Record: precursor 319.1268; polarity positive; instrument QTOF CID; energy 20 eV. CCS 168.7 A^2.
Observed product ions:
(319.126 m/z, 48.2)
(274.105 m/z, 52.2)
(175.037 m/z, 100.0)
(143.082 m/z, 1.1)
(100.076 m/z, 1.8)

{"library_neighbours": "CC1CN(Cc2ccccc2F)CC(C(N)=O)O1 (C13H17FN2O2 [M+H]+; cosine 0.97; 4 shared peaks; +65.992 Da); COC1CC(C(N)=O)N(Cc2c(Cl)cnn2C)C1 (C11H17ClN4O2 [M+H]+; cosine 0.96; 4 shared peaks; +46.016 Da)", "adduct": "[M+H]+", "candidate_formulas": "C14H17F3N2O3 (+1.2 ppm), C12H14N8O3 (+2.0 ppm), C10H24FN2O4PS (+5.3 ppm); 55 CHNOPSFCl formulas within 10 ppm", "formula": "C14H17F3N2O3", "smiles": "CC1OCCN(Cc2ccc(OC(F)(F)F)cc2)C1C(N)=O"}
